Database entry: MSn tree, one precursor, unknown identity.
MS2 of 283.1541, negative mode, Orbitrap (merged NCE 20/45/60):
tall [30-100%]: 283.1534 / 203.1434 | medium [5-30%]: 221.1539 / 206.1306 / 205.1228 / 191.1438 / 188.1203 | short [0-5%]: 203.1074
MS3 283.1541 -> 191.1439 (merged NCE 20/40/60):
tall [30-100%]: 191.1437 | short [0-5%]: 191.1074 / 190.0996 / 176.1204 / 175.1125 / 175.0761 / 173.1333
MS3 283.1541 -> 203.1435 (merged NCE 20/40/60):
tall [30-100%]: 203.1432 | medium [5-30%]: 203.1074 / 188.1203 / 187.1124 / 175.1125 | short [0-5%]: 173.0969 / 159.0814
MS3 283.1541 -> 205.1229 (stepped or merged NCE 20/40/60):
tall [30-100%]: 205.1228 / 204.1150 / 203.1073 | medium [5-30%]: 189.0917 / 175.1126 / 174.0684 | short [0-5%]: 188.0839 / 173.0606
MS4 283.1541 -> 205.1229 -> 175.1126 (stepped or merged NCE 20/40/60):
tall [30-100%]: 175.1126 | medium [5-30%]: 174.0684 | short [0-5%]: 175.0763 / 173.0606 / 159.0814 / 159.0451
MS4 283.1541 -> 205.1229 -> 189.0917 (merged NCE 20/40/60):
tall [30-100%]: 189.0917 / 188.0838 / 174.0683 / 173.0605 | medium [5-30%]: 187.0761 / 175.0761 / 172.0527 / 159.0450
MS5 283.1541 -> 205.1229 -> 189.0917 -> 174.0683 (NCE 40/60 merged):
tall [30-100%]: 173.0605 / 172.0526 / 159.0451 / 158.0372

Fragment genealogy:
C15H23O5- -(C2H4O4)-> C13H19O-
C15H23O5- -(CH4O4)-> C14H19O-
C15H23O5- -(C2H6O3)-> C13H17O2- -(CH2O)-> C12H15O-
C15H23O5- -(C2H6O3)-> C13H17O2- -(CH4)-> C12H13O2- -(CH3)-> C11H10O2-
{"adduct": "[M-H]-", "formula": "C15H24O5", "smiles": "CC1(C)CCCC2(C)C1C(O)C=C(CO)C2(O)C(=O)O"}
